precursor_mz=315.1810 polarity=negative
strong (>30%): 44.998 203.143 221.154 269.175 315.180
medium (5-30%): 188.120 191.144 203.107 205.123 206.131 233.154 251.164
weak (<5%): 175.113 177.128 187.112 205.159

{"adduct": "[M+HCOO]-", "formula": "C15H26O4", "fragments": "269.175 C15H25O4-; 233.154 C15H21O2-; 221.154 C14H21O2-; 203.143 C14H19O-; 191.144 C13H19O-", "class": "Organic oxygen compounds > Organooxygen compounds > Alcohols and polyols", "groups": "alcohol", "name": "12-Hydroxy-6-epi-albrassitriol", "smiles": "CC1(C)CCCC2(C)C1C(O)C=C(CO)C2(O)CO", "instrument": "Orbitrap ID-X, MSn scans merged into one pseudo-MS2", "collision_energy": "merged NCE 15/20/30/40/60"}
